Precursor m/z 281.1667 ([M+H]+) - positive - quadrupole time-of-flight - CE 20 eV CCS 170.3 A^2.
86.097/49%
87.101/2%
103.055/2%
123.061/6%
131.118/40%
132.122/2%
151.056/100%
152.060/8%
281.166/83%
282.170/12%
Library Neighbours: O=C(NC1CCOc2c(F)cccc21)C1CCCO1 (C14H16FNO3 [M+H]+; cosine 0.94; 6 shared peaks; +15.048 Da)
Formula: C15H21FN2O2
Fragments: 151.056 C9H8FO+; 131.118 C6H15N2O+; 86.097 C5H12N+
Smiles: CCN(CC)CC(=O)NC1CCOc2c(F)cccc21
Name: 2-(diethylamino)-N-(8-fluoro-3,4-dihydro-2H-1-benzopyran-4-yl)acetamide
